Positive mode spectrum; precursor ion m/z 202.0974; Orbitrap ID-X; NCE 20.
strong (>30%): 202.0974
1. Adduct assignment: [M+H-H2O]+
2. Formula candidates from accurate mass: C11H13N3O2 (-0.4 ppm), C6H14ClN7 (+3.5 ppm)
3. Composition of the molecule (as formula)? C11H13N3O2
